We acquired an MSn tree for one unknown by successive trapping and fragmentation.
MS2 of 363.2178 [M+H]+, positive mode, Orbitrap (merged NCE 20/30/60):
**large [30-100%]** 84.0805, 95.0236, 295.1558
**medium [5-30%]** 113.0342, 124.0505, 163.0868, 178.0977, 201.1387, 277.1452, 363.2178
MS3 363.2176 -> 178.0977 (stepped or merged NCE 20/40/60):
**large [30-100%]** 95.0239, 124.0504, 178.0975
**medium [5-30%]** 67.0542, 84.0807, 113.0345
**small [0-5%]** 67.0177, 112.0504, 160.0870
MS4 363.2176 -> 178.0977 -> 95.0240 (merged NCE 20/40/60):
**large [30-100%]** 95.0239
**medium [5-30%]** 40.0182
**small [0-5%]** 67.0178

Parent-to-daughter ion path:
C22H27N4O+ -(C13H15N)-> C9H12N3O+ -(C5H9N)-> C4H3N2O+
Give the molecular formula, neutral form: C22H26N4O
Structure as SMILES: O=C(c1ccnn1C1CCCC1)N1CCC(c2c[nH]c3ccccc23)CC1
